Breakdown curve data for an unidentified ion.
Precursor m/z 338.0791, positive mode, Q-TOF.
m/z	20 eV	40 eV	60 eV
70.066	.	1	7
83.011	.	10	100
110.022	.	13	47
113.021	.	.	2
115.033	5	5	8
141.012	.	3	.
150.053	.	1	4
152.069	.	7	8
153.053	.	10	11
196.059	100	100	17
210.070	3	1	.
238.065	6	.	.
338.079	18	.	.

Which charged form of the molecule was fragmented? [M+H]+
Fragment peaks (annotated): 110.022 C3H3F3N+, 83.011 C2H2F3+
Molecular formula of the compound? C12H14F3N3O3S
Inferred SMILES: CN(C(=O)C1CCCN1C(=O)OCC(F)(F)F)c1nccs1
